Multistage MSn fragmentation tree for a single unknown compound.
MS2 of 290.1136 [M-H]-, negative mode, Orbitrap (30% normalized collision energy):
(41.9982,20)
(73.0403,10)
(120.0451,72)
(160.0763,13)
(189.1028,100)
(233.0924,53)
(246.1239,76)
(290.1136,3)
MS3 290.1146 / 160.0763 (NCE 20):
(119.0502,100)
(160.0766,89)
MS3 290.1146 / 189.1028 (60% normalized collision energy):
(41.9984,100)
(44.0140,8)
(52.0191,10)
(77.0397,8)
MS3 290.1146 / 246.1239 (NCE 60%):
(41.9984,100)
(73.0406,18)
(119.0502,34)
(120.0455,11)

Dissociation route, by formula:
C14H16N3O4-, minus C4H6N2O3 gives C10H10NO-
C14H16N3O4-, minus C3H3NO3 gives C11H13N2O-
C14H16N3O4-, minus CO2 gives C13H16N3O2-
Which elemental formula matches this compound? C14H17N3O4. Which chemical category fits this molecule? Carboxylic acids and derivatives. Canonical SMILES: NCC(=O)N1CC(NC(=O)c2ccccc2)CC1C(=O)O. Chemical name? Danegaptide.
